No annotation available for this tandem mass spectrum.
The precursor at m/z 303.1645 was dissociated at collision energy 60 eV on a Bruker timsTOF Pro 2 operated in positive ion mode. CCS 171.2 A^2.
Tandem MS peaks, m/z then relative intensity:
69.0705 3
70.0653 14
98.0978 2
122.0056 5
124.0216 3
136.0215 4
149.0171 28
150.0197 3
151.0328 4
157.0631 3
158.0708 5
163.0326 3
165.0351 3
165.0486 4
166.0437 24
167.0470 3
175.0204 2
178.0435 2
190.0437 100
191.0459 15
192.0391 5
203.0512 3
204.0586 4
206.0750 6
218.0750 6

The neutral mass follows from [M+H]+ as 303.1645 - 1.0073 = 302.1572 Da.
Only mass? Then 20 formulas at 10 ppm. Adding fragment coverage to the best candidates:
C11H25F2N2O3P +0.5 ppm, 78%
C16H22N4S +2.3 ppm, 90%
C15H24ClFN2O +3.7 ppm, 81%
C14H24FN2O2P +4.2 ppm, 79%
Best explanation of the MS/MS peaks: C16H22N4S (+2.3 ppm, RDBE 8).
My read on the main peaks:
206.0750 C10H12N3S+, loss of C6H11N
190.0437 C9H8N3S+, loss of C7H15N
166.0437 C7H8N3S+, loss of C9H15N
149.0171 C7H5N2S+, loss of C9H18N2
70.0653 C4H8N+, loss of C12H15N3S; pyrrolinium (proline/pyrrolidine immonium)
Correct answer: Cc1csc2c(NC3CCN(C4CCCC4)C3)ncnc12 with formula C16H22N4S
